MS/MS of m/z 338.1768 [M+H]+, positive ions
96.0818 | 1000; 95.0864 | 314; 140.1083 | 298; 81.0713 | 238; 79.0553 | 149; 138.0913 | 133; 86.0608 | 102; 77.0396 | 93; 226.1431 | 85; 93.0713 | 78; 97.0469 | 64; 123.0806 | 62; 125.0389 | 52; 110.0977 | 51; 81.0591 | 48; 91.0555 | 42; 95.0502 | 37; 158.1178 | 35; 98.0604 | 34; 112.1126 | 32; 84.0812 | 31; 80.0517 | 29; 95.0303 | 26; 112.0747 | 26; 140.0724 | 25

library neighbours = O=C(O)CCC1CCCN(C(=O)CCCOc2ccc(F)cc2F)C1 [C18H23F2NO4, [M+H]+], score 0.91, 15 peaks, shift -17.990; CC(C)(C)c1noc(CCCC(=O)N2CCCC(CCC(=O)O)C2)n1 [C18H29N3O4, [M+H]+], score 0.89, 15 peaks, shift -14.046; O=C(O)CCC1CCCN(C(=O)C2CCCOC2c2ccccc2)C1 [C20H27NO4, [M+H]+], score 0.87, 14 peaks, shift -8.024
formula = C18H24FNO4
smiles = O=C(O)CCC1CCCN(C(=O)CCCOc2ccccc2F)C1
instrument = Bruker timsTOF Pro 2
collision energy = 60 eV
ccs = 179.5
